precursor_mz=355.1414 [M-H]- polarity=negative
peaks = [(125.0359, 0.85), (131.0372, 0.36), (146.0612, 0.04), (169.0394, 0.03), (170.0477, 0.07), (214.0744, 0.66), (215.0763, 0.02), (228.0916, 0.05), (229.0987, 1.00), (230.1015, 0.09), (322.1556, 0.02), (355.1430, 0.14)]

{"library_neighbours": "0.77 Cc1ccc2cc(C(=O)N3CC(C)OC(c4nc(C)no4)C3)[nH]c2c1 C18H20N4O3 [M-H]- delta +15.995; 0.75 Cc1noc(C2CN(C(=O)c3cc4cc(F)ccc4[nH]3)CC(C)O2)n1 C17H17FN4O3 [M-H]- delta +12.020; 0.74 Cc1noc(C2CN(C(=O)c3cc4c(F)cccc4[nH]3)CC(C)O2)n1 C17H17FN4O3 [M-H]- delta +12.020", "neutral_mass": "356.1485", "formula": "C18H20N4O4", "fragments": "229.0987 C13H13N2O2-, 214.0744 C12H10N2O2-, 125.0359 C5H5N2O2-", "smiles": "COc1ccc2[nH]c(C(=O)N3CC(C)OC(c4nc(C)no4)C3)cc2c1", "name": "5-methoxy-2-[(2R,6R)-2-methyl-6-(3-methyl-1,2,4-oxadiazol-5-yl)morpholine-4-carbonyl]-1H-indole", "instrument": "Bruker timsTOF Pro 2", "collision_energy": "stepped 20/40/60 eV", "ccs": "194.0"}
